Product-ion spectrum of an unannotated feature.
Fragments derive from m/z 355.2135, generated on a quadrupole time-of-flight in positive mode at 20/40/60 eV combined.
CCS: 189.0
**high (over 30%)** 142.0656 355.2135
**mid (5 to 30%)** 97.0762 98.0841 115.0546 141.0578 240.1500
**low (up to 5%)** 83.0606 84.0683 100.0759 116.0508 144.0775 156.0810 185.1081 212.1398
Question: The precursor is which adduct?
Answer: [M+H]+
Question: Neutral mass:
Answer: 354.2056
Question: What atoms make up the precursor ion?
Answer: C20H27N4O2+
Question: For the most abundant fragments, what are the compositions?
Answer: 240.1500 C15H18N3+; 142.0656 C10H8N+; 141.0578 C10H7N+; 98.0841 C5H10N2+; 97.0762 C5H9N2+
Question: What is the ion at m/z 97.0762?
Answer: C5H9N2+
Question: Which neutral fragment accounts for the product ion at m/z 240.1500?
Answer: C5H9NO2
Question: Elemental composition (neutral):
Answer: C20H26N4O2
Question: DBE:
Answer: 10
Question: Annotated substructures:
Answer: amide, tertiary amine, benzene ring, pyridine, piperazine, morpholine
Question: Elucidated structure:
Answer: O=C(CN1CCN(Cc2cccc3cccnc23)CC1)N1CCOCC1
